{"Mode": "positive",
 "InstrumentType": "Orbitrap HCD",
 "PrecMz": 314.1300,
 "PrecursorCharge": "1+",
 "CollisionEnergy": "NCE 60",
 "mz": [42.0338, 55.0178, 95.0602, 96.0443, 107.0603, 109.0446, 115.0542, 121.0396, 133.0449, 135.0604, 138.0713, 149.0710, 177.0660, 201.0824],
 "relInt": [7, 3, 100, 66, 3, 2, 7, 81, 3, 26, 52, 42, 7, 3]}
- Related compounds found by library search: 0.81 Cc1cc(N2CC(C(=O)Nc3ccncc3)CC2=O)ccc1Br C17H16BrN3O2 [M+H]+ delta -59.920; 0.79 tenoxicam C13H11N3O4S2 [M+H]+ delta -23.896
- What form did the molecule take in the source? [M+H]+
- What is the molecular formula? C17H16FN3O2
- Count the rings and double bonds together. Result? 11
- Detected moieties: amide; lactam; benzene ring; pyridine; aryl fluoride
- Structure, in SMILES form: CN1C(=O)CC(C(=O)Nc2ccncc2)C1c1ccc(F)cc1
